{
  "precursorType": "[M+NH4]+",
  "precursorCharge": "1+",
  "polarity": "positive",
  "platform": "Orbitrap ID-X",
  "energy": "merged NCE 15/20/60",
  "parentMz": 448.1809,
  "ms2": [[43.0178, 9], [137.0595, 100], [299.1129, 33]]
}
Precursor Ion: C19H30NO11+
Formula: C19H26O11
Rdbe: 7
Groups: ketone, alcohol, glycoside, benzene ring
Name: Bungeiside C
Smiles: CC(=O)c1ccc(OC2OC(COC3OCC(O)C(O)C3O)C(O)C(O)C2O)cc1
